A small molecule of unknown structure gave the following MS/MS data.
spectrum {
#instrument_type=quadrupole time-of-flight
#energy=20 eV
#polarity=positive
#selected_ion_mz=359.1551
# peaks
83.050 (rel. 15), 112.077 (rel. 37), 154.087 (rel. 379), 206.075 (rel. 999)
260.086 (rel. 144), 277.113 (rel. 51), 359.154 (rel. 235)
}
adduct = [M+H]+
formula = C18H22N4O2S
smiles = Cc1ccc(Cc2nnc(NC(=O)CCNC(=O)C3CCC3)s2)cc1
name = 3-(cyclobutylformamido)-N-{5-[(4-methylphenyl)methyl]-1,3,4-thiadiazol-2-yl}propanamide
